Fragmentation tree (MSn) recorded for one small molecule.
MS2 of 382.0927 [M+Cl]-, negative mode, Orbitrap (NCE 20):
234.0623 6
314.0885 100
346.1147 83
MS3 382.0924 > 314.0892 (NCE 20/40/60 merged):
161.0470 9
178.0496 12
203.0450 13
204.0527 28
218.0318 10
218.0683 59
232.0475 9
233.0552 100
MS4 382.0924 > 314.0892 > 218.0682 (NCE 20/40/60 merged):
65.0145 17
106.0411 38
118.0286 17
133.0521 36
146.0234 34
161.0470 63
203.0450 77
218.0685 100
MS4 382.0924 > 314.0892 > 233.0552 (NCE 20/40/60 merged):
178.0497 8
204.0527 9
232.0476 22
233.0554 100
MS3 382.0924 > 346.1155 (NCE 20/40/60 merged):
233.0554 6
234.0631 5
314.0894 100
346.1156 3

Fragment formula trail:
C15H17ClN5O5- -(CH5ClO)-> C14H12N5O4- -(C5H4O2)-> C9H8N5O2-
C15H17ClN5O5- -(CH5ClO)-> C14H12N5O4- -(C5H5O)-> C9H7N5O3-
C15H17ClN5O5- -(ClH)-> C15H16N5O5-
FORMULA: C15H17N5O5
SMILES: COC(=O)Cn1c(NCc2ccco2)nc2c1c(=O)n(C)c(=O)n2C
